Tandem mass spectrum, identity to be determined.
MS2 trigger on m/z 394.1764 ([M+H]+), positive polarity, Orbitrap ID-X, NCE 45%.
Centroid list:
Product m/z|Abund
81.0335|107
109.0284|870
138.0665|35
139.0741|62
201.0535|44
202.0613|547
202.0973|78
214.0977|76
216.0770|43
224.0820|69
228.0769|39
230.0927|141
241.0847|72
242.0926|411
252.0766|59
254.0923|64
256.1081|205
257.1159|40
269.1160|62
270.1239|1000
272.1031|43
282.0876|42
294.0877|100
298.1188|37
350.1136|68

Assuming [M+H]+, subtracting the adduct gives 394.1764 - 1.0073 = 393.1691 Da for the neutral.
Formula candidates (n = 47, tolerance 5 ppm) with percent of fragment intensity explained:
C13H25FN7O4P +0.4 ppm, 98%
C22H23N3O4 +0.7 ppm, 100%
C15H23N9O2S -1.1 ppm, 99%
Top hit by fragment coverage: C22H23N3O4 [+0.7 ppm, RDBE 13]
Formulas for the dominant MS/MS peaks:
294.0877 C16H12N3O3+, loss of C6H12O
256.1081 C14H14N3O2+, loss of C8H10O2
242.0926 C13H12N3O2+, loss of C9H12O2
230.0927 C12H12N3O2+, loss of C10H12O2
202.0613 C10H8N3O2+, loss of C12H16O2
109.0284 C6H5O2+, loss of C16H19N3O2
81.0335 C5H5O+, loss of C17H19N3O3
Portions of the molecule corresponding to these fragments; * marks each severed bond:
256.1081 *c1cnc(N)nc1-c1ccc(OCC(=C)C)cc1O
242.0926 *C(=C)COc1ccc(-c2nc(N)ncc2*)c(O)c1
230.0927 *c1nc(N)ncc1Oc1ccccc1OCC
Taken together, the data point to c1nc(N)nc(-c2ccc(OCC(=C)C)cc2O)c1Oc1ccccc1OCC (C22H23N3O4).
Class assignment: Pyrimidines and pyrimidine derivatives
